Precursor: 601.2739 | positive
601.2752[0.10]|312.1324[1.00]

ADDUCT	[2M+Na]+
FORMULA	C15H19N3O3
PRECURSOR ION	C30H38N6NaO6+
FRAGMENTS	312.1324 C15H19N3NaO3+
INSTRUMENT	Bruker timsTOF Pro 2
COLLISION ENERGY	20 eV
CCS	238.6
